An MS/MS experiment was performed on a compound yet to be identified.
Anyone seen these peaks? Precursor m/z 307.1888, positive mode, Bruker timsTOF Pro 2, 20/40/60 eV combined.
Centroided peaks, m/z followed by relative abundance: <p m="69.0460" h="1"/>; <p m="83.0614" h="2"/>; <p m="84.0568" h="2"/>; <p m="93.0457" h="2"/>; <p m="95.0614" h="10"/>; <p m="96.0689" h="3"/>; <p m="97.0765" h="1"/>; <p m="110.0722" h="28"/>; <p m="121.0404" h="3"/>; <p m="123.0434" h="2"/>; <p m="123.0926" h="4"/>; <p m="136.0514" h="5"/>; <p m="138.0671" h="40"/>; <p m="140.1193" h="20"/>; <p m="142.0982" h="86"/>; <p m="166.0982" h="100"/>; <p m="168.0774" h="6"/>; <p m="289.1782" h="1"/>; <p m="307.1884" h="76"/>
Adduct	[M+H]+
Formula	C14H22N6O2
Smiles	CCn1nc(C)c(NC(=O)Nc2ccn(CCOC)n2)c1C
